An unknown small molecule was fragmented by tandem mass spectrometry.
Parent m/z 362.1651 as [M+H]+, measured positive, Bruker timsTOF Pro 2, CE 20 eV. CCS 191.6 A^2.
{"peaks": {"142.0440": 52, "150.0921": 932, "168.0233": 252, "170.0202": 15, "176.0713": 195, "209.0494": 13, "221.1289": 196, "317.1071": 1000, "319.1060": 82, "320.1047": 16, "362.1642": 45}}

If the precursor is [M+H]+, then M = 362.1651 - 1.0073 = 361.1578 Da.
Mass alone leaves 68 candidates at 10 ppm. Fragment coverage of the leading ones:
C14H24FN5O3S -1.6 ppm, 96%
C17H23N5O2S +1.6 ppm, 96%
C16H25ClFN3O3 +2.7 ppm, 96%
C15H28N3O3PS -3.0 ppm, 96%
C12H24ClN9S +4.0 ppm, 96%
C17H23N5O2S and C12H24ClN9S tie on the fragments. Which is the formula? C17H23N5O2S (+1.6 ppm, RDBE 9).
Assign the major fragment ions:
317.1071 C15H17N4O2S+, loss of dimethylamine or ethylamine (C2H7N)
221.1289 C12H17N2O2+, loss of C5H7N3S
176.0713 C10H10NO2+, loss of C7H14N4S
168.0233 C6H6N3OS+, loss of C11H18N2O
150.0921 C9H12NO+, loss of C8H12N4OS
142.0440 C5H8N3S+, loss of C12H16N2O2
Substructure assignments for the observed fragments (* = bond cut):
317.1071 *C(CNC(=O)Nc1nnc(C2CC2)s1)c1ccc(OC)cc1
221.1289 *C(=O)NCC(c1ccc(OC)cc1)N(C)C
176.0713 *C(=O)NCC(*)c1ccc(OC)cc1
168.0233 *C(=O)Nc1nnc(C2CC2)s1
Final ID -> COc1ccc(C(CNC(=O)Nc2nnc(C3CC3)s2)N(C)C)cc1 | C17H23N5O2S
